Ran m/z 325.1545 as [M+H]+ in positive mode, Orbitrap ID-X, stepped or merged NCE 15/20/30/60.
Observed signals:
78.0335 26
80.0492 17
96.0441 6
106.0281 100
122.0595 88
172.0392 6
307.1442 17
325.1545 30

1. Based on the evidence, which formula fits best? C19H20N2O3
2. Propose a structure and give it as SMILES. CCCCN1C(=O)C(O)(CC(=O)c2cccnc2)c2ccccc21
3. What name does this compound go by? 1-butyl-3-hydroxy-3-[2-oxo-2-(pyridin-3-yl)ethyl]-1,3-dihydro-2H-indol-2-one
